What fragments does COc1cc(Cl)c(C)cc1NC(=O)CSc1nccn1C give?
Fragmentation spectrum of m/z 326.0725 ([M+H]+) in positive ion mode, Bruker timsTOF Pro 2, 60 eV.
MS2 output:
(69.0448 10)(C3H5N2+) (71.9903 42)(C2H2NS+) (81.0449 14)(C4H5N2+) (82.0528 60)(C4H6N2+) (83.0604 60)(C4H7N2+) (93.0450 14)
(94.0527 14) (95.0603 63) (106.0651 23)(C7H8N+) (113.0169 50)(C4H5N2S+) (127.0327 100)(C5H7N2S+) (128.0315 13)
(155.0276 8)(C6H7N2OS+) (156.0222 11)(C5H6N3OS+) (162.0550 13)(C9H8NO2+) (168.0216 17)(C8H7ClNO+)
